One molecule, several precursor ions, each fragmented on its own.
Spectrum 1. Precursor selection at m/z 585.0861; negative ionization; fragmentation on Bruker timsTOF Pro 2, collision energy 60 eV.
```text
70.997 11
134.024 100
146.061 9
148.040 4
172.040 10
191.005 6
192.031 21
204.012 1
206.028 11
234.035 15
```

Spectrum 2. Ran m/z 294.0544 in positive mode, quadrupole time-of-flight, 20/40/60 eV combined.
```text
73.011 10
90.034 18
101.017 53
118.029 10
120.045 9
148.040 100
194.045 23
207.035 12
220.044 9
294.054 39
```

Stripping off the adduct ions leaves 293.0467 from 585.0861 as [2M-H]-, 293.0471 from 294.0544 as [M+H]+.
- Predicted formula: C12H11N3O4S
- MS2 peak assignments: from the [2M-H]- precursor, 192.031 C9H6NO4-; 148.040 C8H6NO2-; 134.024 C7H4NO2-
- SMILES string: Cc1nnsc1C(=O)Nc1cccc(OCC(=O)O)c1
